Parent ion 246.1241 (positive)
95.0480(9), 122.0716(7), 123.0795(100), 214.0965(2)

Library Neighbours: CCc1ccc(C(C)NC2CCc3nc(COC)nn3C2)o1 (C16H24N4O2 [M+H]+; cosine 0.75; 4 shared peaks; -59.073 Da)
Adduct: [M+H]+
Candidate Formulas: C13H15N3O2 (+1.6 ppm), C8H18F3N3S (-2.2 ppm), C10H16FN3O3 (-3.0 ppm), C8H16ClN7 (+5.1 ppm), C12H20ClNO2 (-5.8 ppm); 10 CHNOPSFCl formulas within 10 ppm
Formula: C13H15N3O2
Fragments: 122.0716 C6H8N3+, 95.0480 C6H7O+
Rdbe: 8
Smiles: COc1ccc(OCc2nnc3n2CCC3)cc1
Instrument: Bruker timsTOF Pro 2
Collision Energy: 40 eV
Ccs: 158.7
